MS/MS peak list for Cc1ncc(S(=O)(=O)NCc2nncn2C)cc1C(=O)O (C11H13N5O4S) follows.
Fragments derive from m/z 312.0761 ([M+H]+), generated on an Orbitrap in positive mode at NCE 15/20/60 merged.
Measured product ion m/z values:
strong (>30%): 137.047 [C7H7NO2+] 294.066 [C11H12N5O3S+] 312.076 [C11H14N5O4S+]
medium (5-30%): 42.034 65.038 69.045 84.055 [C3H6N3+] 92.049 [C6H6N+] 93.057 [C6H7N+] 96.055 [C4H6N3+] 97.051 [C3H5N4+] 108.044 [C6H6NO+] 119.036 [C7H5NO+] 126.055 154.050 169.037 185.038 [C7H9N2O2S+] 229.028 [C8H9N2O4S+]
weak (<5%): 111.066 [C4H7N4+] 211.017 [C8H7N2O3S+]
